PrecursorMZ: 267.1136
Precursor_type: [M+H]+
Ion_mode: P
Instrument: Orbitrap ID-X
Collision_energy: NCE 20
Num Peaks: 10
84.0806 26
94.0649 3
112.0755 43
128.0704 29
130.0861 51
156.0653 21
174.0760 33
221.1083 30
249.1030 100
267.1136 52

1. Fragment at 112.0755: C6H10NO+
2. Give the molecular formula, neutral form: C13H15FN2O3
3. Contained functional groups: carboxylic acid; urea; benzene ring; piperidine; aryl fluoride
4. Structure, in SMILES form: O=C(O)C1CCCN(C(=O)Nc2ccccc2F)C1
